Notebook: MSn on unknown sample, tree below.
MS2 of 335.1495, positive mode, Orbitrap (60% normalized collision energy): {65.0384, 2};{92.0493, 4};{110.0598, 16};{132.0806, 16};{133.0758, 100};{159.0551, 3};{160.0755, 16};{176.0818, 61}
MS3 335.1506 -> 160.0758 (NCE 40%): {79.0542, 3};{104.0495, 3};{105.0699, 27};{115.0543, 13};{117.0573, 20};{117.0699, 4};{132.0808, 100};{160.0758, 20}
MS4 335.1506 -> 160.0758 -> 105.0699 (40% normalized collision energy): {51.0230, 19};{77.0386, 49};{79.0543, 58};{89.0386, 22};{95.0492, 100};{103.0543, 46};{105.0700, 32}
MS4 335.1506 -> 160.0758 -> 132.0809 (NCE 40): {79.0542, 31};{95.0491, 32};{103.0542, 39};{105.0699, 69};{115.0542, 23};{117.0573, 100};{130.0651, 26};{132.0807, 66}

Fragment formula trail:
C19H19N4O2+ -(C9H9N3O)-> C10H10NO+ -(C2HNO)-> C8H9+
C19H19N4O2+ -(C9H9N3O)-> C10H10NO+ -(CO)-> C9H10N+
Q: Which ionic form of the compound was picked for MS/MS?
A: [M+H]+
Q: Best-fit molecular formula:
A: C19H18N4O2
Q: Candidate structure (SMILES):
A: Cc1ccc2ncc(C(=O)NC(C)c3ccc4c(c3)CC(=O)N4)n2c1
